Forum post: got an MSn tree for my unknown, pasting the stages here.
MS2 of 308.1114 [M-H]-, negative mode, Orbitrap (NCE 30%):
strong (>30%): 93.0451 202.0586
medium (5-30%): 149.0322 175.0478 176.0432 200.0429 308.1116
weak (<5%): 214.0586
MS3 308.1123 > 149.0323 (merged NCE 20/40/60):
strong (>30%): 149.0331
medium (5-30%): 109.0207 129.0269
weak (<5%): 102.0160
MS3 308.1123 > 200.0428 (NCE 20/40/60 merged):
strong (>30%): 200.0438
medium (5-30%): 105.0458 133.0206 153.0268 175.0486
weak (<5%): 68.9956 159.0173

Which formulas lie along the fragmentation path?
C14H13F3N5- -(C9H9N3)-> C5H4F3N2-
C14H13F3N5- -(C6H8N2)-> C8H5F3N3-
{"formula": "C14H14F3N5", "smiles": "Cc1nc(NC2CN(c3ccccn3)C2)cc(C(F)(F)F)n1"}
